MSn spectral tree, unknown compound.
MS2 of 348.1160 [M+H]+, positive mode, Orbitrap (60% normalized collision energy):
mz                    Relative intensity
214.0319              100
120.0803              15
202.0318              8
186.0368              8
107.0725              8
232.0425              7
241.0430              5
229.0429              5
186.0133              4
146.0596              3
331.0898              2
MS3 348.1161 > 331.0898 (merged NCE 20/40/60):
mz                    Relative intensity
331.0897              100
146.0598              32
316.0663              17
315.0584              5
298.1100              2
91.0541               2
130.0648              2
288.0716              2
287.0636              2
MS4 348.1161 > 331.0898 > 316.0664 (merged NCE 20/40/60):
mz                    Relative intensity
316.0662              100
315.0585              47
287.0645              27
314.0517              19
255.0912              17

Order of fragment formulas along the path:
C20H18N3OS+ -(H3N)-> C20H15N2OS+ -(CH3)-> C19H12N2OS+
- Best-fit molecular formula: C20H17N3OS
- SMILES: Cc1cccc(NCc2nc3scc(-c4ccccc4)c3c(=O)[nH]2)c1
- Name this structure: 5-phenyl-2-(3-toluidinomethyl)thieno[2,3-d]pyrimidin-4(3H)-one
